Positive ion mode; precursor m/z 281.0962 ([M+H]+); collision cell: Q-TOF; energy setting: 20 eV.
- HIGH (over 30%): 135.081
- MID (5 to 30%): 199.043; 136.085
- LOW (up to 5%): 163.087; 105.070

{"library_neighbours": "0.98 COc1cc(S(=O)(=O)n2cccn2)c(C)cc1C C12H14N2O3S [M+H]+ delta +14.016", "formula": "C13H16N2O3S", "fragments": "199.043 C9H11O3S+, 135.081 C9H11O+", "groups": "methoxy; benzene ring; pyrazole", "smiles": "Cc1cc(C)c(S(=O)(=O)n2ccc(C)n2)cc1OC"}
